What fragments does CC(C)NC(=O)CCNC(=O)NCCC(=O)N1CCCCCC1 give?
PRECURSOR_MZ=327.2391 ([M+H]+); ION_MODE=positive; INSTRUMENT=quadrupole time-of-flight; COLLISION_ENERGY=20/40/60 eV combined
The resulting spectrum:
major (30-100%): m/z 100.112	131.118	154.123	171.150	197.129
moderate (5-30%): m/z 114.092	126.092	327.240
